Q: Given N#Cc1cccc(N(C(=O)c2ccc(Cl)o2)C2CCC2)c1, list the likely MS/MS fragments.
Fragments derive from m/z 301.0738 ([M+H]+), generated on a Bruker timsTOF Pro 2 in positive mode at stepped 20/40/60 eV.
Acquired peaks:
128.974/1000 <C5H2ClO2+>
247.027/498 <C12H8ClN2O2+>
301.074/201 <C16H14ClN2O2+>
72.985/76 <C3H2Cl+>
145.040/47 <C8H5N2O+>
117.045/37 <C7H5N2+>
100.979/21 <C4H2ClO+>
Ion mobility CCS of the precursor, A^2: 171.3
